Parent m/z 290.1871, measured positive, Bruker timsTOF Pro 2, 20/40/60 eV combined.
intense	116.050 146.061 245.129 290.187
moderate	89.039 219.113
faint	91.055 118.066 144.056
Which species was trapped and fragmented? [M+H]+. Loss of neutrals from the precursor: C2H7N (dimethylamine or ethylamine) to 245.129. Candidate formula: C16H23N3O2. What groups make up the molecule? methoxy; tertiary amine; nitrile; benzene ring; morpholine. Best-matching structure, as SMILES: COc1ccc(C#N)cc1CN1CCOC(CN(C)C)C1.
